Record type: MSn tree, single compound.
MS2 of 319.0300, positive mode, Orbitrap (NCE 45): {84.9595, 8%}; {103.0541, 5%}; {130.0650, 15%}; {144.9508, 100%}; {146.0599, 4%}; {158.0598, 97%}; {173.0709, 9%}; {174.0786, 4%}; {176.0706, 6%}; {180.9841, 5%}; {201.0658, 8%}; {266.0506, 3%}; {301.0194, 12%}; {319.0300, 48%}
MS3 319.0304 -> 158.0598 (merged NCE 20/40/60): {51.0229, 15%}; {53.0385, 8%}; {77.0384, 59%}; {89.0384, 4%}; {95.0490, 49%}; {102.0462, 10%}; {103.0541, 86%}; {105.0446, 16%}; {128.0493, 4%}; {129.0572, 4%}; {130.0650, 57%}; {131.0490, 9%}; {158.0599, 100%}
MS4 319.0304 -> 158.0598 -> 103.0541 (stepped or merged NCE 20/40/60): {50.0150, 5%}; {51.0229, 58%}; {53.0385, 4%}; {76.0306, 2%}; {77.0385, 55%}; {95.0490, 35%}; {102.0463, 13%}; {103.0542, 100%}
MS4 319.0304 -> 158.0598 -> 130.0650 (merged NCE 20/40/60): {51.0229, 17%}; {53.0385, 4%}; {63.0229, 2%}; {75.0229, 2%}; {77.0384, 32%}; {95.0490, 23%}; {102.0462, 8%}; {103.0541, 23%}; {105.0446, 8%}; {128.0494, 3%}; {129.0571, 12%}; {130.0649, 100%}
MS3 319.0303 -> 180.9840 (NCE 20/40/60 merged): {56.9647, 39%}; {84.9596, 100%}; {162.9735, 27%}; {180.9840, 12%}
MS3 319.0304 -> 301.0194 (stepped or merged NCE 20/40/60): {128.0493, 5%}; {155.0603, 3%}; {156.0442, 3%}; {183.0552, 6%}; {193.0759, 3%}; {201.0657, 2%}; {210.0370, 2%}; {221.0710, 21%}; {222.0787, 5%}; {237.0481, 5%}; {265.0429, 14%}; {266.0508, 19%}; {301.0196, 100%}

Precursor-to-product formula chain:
C15H12ClN2O2S+ -(C5H4ClNOS)-> C10H8NO+ -(C2HNO)-> C8H7+
C15H12ClN2O2S+ -(C5H4ClNOS)-> C10H8NO+ -(CO)-> C9H8N+
C15H12ClN2O2S+ -(H2O)-> C15H10ClN2OS+
ADDUCT: [M+H]+
FORMULA: C15H11ClN2O2S
SMILES: O=C(NCc1cncc(-c2ccoc2)c1)c1ccc(Cl)s1
